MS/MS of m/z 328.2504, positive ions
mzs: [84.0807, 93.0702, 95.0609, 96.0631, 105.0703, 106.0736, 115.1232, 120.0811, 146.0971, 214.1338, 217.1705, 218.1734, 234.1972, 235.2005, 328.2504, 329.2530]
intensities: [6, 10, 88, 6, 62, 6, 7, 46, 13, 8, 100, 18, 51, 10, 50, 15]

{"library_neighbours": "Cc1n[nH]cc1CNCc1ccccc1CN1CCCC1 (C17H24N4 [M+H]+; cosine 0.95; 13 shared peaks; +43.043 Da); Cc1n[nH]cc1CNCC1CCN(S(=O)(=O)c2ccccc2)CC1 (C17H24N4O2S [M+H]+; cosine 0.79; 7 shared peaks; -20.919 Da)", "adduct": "[M+H]+", "formula": "C19H29N5", "groups": "secondary amine; tertiary amine; benzene ring; piperazine; pyrazole", "smiles": "CCN1CCN(Cc2ccccc2CNCc2c[nH]nc2C)CC1", "instrument": "Bruker timsTOF Pro 2", "collision_energy": "20/40/60 eV combined", "ccs": "178.2"}
